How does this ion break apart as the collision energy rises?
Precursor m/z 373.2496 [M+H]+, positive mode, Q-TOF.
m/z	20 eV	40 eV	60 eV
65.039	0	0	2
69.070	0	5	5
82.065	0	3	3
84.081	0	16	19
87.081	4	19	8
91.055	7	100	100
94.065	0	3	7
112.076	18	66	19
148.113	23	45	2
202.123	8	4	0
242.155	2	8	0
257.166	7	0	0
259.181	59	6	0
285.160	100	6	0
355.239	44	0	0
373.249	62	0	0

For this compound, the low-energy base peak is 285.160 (C17H21N2O2+) and the high-energy base peak is 91.055 (C7H7+).
Q: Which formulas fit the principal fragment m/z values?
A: 355.239 C22H31N2O2+; 285.160 C17H21N2O2+; 259.181 C16H23N2O+; 148.113 C10H14N+; 112.076 C6H10NO+; 91.055 C7H7+; 87.081 C5H11O+; 84.081 C5H10N+
Q: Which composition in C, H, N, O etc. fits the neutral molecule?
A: C22H32N2O3
Q: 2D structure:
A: c1cccc(CN(C(=O)C2CCN(C(=O)C(C)(O)C(C)C)CC2)C2CC2)c1
Q: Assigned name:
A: N-benzyl-N-cyclopropyl-1-(2-hydroxy-2,3-dimethylbutanoyl)piperidine-4-carboxamide
